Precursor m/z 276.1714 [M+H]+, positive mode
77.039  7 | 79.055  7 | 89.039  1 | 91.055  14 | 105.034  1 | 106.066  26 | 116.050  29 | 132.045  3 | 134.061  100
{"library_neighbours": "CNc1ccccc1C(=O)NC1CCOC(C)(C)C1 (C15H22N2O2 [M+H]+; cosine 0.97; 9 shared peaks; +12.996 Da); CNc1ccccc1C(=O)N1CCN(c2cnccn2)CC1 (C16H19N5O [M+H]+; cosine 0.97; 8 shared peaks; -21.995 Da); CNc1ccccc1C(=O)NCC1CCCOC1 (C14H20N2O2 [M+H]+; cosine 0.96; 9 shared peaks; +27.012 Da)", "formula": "C15H21N3O2", "name": "2-(methylamino)-N-(1-propanoylpyrrolidin-3-yl)benzamide", "smiles": "N1(C(=O)CC)CCC(NC(=O)c2ccccc2NC)C1", "instrument": "Bruker timsTOF Pro 2", "collision_energy": "40 eV", "ccs": "158.4"}
